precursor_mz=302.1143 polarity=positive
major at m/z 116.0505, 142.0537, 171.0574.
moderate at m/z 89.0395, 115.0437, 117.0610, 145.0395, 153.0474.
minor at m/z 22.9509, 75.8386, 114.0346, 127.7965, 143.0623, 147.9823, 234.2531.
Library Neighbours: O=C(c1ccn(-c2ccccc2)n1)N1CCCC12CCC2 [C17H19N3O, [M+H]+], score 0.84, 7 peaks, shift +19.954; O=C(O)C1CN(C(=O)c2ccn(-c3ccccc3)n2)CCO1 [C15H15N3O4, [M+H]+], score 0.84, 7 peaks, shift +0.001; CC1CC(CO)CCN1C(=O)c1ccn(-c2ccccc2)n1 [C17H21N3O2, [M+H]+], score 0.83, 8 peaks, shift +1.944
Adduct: [M+H]+
Formula: C15H15N3O4
Fragments: 171.0574 C10H7N2O+; 153.0474 C10H5N2+; 143.0623 C9H7N2+; 142.0537 C9H6N2+
Groups: carboxylic acid; amide; benzene ring; morpholine; pyrazole
Smiles: O=C(O)C1COCCN1C(=O)c1ccn(-c2ccccc2)n1
Instrument: Bruker timsTOF Pro 2
Collision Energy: 60 eV
Ccs: 167.6
